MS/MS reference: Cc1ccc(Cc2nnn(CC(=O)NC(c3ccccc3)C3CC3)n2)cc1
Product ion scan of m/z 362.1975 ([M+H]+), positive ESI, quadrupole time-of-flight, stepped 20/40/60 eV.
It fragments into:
STRONG, over 30%	91.0544 [C7H7+]; 131.0861 [C10H11+]; 362.1981 [C21H24N5O+]
MEDIUM, 5 to 30%	105.0702 [C8H9+]; 116.0625 [C9H8+]; 129.0705 [C10H9+]
WEAK, up to 5%	103.0543 [C8H7+]; 115.0545 [C9H7+]
